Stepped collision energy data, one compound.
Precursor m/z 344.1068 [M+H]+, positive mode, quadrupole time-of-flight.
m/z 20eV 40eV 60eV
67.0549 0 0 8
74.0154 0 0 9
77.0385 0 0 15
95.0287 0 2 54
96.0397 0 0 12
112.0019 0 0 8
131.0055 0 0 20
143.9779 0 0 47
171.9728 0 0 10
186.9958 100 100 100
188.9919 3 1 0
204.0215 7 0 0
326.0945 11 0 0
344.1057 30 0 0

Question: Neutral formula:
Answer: C16H19ClFNO4
Question: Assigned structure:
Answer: COc1cc(F)c(C(=O)NC2CC(O)C23CCOCC3)c(Cl)c1
